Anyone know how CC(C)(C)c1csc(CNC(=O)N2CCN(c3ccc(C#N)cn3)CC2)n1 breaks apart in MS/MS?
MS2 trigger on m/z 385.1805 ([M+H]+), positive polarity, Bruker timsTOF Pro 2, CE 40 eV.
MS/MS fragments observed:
> 30 %: 154.069 197.075 | 5–30 %: 146.072 | ≤ 5 %: 113.043 172.088 173.083 215.093 189.114
CCS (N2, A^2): 190.2
